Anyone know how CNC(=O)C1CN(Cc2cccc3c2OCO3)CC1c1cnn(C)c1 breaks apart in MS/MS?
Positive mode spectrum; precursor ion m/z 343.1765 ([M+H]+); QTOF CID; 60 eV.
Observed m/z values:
77.0388; I=739
79.0545; I=286
95.0608; I=21
105.0338; I=291
135.0444; I=1000
Ion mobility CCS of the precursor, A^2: 182.2
